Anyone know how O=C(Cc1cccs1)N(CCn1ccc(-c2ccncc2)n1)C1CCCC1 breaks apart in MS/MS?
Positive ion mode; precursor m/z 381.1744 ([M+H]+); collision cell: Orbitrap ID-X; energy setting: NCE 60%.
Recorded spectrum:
mass_to_charge: 44.0495 height: 8
mass_to_charge: 69.0698 height: 5
mass_to_charge: 97.0106 height: 64
mass_to_charge: 118.0651 height: 3
mass_to_charge: 146.0713 height: 26
mass_to_charge: 168.0479 height: 100
mass_to_charge: 236.1105 height: 4
